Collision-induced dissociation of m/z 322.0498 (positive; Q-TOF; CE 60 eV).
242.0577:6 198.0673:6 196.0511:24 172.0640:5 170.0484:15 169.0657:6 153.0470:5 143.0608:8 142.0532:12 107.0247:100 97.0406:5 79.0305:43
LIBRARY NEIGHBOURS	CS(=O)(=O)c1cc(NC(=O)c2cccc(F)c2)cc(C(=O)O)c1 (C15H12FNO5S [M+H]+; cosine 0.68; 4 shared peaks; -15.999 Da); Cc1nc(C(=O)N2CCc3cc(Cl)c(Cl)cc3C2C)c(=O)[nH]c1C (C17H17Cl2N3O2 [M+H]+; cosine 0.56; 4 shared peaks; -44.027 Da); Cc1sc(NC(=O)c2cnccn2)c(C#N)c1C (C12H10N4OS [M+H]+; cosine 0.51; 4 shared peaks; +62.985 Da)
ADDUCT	[M+H]+
NEUTRAL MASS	321.0419
CANDIDATE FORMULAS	C11H5F2N7O3 (+1.0 ppm), C13H11N3O5S (+1.8 ppm), C15H8N5O2P (+3.0 ppm), C12H16ClNO5S (-3.9 ppm); 78 CHNOPSFCl formulas within 10 ppm
FORMULA	C13H11N3O5S
SMILES	CS(=O)(=O)c1cc(NC(=O)c2cncnc2)cc(C(=O)O)c1
